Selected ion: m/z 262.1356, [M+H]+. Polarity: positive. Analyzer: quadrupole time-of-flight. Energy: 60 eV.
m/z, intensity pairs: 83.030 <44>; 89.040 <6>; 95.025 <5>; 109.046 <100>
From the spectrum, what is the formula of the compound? C14H16FN3O. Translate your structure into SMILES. CC(C)n1cc(C(=O)NCc2ccc(F)cc2)cn1.
